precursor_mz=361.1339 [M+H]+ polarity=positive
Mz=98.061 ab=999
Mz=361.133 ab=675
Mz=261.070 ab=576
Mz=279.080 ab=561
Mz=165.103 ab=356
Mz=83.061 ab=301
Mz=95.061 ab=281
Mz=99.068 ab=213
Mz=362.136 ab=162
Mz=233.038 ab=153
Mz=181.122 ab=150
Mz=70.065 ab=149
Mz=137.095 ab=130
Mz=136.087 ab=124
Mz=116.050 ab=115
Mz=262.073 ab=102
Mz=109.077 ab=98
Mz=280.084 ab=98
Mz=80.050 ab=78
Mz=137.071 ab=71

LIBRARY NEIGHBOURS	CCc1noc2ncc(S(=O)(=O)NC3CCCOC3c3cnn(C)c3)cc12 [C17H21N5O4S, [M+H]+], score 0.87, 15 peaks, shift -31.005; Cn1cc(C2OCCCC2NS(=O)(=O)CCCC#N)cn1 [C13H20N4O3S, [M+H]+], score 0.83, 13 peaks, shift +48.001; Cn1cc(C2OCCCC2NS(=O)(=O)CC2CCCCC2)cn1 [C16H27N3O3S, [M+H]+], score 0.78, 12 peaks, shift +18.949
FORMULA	C17H20N4O3S
GROUPS	nitrile; sulfonamide; benzene ring; pyrazole
SMILES	Cc1cccc(S(=O)(=O)NC2CCCOC2c2cnn(C)c2)c1C#N
NAME	2-cyano-3-methyl-N-[(2R,3S)-2-(1-methyl-1H-pyrazol-4-yl)oxan-3-yl]benzene-1-sulfonamide
INSTRUMENT	Bruker timsTOF Pro 2
COLLISION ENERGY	stepped 20/40/60 eV
CCS	178.2
